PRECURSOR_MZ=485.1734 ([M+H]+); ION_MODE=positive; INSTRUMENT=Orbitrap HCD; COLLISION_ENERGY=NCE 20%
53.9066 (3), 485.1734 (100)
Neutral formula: C25H28N2O6S
